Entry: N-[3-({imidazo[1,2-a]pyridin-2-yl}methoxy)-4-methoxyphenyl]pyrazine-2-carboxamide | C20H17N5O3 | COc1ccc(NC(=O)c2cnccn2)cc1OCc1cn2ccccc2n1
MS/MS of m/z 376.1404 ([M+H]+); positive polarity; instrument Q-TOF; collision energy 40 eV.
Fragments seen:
105.0451	108
131.0609	999	C8H7N2+
132.0684	330	C8H8N2+
343.1071	33	C19H13N5O2+
Ion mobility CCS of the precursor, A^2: 187.4
